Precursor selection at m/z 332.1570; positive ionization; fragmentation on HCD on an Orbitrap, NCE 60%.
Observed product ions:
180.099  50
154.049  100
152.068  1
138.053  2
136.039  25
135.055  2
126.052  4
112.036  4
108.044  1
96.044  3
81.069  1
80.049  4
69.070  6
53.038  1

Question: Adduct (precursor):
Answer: [M+H]+
Question: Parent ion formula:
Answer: C15H21F3N3O2+
Question: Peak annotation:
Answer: 180.099 C8H13F3N+, 136.039 C7H6NO2+, 126.052 C4H7F3N+, 112.036 C3H5F3N+, 69.070 C5H9+
Question: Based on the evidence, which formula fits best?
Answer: C15H20F3N3O2
Question: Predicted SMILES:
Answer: Cn1cccc(C(=O)NCC2CCN(CC(F)(F)F)CC2)c1=O
